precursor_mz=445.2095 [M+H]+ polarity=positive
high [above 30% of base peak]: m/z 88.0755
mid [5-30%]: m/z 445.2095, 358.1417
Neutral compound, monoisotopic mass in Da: 444.2009
Formula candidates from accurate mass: C23H24N8O2 (0.0 ppm), C22H28N4O6 (+3.0 ppm), C18H33FO11 (+3.5 ppm), C21H29N6O3P (-3.7 ppm); 83 CHNOPSFCl formulas within 5 ppm
Based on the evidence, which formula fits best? C22H28N4O6
Report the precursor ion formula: C22H29N4O6+
What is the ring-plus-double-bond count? 11
What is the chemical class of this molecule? Benzenoids > Anthracenes > Anthraquinones
Which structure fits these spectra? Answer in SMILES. O=C1c2c(O)ccc(O)c2C(=O)c2c(NCCNCCO)ccc(NCCNCCO)c21
Identity: mitoxantrone
Instrument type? Orbitrap ID-X
Energy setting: NCE 20
